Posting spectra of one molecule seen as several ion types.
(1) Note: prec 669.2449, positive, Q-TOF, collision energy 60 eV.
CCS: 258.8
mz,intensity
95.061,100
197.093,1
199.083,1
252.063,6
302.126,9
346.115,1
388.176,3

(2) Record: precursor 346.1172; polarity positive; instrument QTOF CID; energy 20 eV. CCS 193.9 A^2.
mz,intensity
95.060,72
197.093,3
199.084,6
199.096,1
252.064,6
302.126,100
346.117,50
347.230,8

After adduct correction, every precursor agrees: 323.1278 from 669.2449 as [2M+Na]+, 323.1280 from 346.1172 as [M+Na]+.
1. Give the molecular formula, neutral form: C18H17N3O3
2. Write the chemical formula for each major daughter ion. from the [M+Na]+ precursor, 302.126 C17H17N3NaO+; 252.064 C13H11NNaO3+; 95.060 C5H7N2+
3. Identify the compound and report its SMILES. Cn1cc(COC(=O)c2nc(-c3ccccc3)oc2C2CC2)cn1
